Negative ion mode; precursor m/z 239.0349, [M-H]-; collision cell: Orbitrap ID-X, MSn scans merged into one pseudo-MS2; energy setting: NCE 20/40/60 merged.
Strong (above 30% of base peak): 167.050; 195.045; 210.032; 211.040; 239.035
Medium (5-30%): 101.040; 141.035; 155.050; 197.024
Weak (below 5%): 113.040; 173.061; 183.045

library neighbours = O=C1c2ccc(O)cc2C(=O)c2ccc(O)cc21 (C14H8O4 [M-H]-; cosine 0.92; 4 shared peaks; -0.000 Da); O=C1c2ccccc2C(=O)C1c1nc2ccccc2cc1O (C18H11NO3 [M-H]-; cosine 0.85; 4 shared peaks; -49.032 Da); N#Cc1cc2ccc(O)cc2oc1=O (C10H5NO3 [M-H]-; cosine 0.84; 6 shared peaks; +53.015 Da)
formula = C14H8O4
precursor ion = C14H7O4-
fragments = 211.040 C13H7O3-; 210.032 C13H6O3-; 195.045 C13H7O2-; 183.045 C12H7O2-; 167.050 C12H7O-
rdbe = 11
class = Benzenoids > Anthracenes
np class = Polyketides / Polycyclic aromatic polyketides / Anthraquinones and anthrones
smiles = O=C1c2ccccc2C(=O)c2c(O)cc(O)cc21
name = Xanthopurpurin
main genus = Rubia
